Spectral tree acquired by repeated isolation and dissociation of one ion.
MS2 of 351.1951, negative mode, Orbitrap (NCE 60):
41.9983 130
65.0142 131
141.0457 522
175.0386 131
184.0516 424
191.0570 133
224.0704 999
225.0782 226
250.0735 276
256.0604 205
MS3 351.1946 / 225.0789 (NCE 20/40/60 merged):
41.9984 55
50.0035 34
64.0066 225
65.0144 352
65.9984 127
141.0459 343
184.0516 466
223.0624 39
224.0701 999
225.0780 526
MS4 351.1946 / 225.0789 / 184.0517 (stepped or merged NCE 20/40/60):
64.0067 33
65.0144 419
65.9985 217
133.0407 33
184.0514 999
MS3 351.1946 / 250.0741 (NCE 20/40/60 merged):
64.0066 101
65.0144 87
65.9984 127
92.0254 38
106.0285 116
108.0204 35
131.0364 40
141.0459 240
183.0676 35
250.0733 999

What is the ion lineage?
C19H23N6O-, minus C7H14N2 gives C12H9N4O-, minus C2H3N gives C10H6N3O-
C19H23N6O-, minus C6H15N gives C13H8N5O-
1. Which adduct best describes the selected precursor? [M-H]-
2. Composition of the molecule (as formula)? C19H24N6O
3. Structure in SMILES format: CCN1CCN(Cc2nc3c(cnn3-c3ccccc3)c(=O)[nH]2)CC1C
